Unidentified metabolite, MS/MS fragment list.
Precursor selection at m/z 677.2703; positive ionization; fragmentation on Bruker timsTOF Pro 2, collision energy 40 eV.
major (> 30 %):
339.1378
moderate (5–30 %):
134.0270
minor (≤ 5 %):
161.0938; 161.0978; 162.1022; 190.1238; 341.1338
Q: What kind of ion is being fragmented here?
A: [2M+H]+
Q: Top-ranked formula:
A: C16H22N2O4S
Q: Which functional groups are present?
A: amide, methoxy, sulfonamide, benzene ring, pyrrolidine
Q: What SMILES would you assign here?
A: COc1cccc(C2CCCN2C(=O)CN2CCCS2(=O)=O)c1
Q: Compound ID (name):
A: 2-{2-[2-(3-methoxyphenyl)pyrrolidin-1-yl]-2-oxoethyl}-1lambda6,2-thiazolidine-1,1-dione
